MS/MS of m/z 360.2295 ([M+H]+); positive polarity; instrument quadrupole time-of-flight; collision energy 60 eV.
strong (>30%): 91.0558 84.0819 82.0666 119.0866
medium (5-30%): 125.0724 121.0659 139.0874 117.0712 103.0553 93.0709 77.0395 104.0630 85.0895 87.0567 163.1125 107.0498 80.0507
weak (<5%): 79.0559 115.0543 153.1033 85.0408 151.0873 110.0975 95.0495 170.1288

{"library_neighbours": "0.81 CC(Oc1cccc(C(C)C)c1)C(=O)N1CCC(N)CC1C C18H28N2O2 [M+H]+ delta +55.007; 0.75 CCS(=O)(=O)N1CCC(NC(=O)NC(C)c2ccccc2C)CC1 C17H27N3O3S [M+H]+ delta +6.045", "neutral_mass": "359.2209", "candidate_formulas": "C12H31ClFN7O2 (+2.9 ppm), C18H26FN7 (-3.2 ppm), C20H29N3O3 (+3.7 ppm), C15H30ClN7O (+6.1 ppm), C17H31ClFN5 (-8.3 ppm); 27 CHNOPSFCl formulas within 10 ppm", "formula": "C20H29N3O3", "groups": "amide, urea, benzene ring, piperidine", "smiles": "CC(Oc1cccc(C(C)C)c1)C(=O)N1CCC(N2CCNC2=O)CC1"}
